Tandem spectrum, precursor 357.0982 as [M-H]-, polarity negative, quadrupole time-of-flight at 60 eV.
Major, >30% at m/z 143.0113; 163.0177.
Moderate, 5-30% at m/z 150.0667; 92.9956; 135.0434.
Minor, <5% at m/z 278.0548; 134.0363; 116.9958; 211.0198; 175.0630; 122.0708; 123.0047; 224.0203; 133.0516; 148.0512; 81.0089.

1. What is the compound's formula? C15H14F4N4O2
2. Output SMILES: Fc1c(C(=O)Nc2c(C(C)C)n[nH]c2C(N)=O)cccc1C(F)(F)F
3. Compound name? 4-[2-fluoro-3-(trifluoromethyl)benzamido]-3-(propan-2-yl)-1H-pyrazole-5-carboxamide
